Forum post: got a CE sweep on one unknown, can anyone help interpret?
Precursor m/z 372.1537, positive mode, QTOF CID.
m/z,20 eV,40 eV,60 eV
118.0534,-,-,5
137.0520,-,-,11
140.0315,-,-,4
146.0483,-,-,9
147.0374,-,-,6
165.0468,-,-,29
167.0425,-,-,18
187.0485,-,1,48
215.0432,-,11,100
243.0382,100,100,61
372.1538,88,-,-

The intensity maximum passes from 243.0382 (C10H6F3N2O2+) at low energy to 215.0432 (C9H6F3N2O+) at high energy.
adduct: [M+H]+
formula: C17H20F3N3O3
smiles: CCN(CC1CCOC1)C(=O)c1ccc2c(c1)[nH]c(=O)n2CC(F)(F)F
